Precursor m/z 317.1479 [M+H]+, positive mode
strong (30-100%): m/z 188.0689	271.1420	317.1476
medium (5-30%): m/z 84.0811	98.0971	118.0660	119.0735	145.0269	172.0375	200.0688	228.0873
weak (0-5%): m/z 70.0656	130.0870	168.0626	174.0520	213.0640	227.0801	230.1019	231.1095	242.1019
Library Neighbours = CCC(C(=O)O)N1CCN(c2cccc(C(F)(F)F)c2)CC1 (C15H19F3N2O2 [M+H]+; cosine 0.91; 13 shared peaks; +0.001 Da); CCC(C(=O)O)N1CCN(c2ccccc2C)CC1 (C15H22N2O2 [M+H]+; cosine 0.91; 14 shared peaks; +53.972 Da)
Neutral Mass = 316.1399
Formula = C15H19F3N2O2
Fragments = 271.1420 C14H18F3N2+; 200.0688 C10H9F3N+; 188.0689 C9H9F3N+
Smiles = CCC(C(=O)O)N1CCN(c2ccc(C(F)(F)F)cc2)CC1
Instrument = Bruker timsTOF Pro 2
Collision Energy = 20/40/60 eV combined
Ccs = 174.8
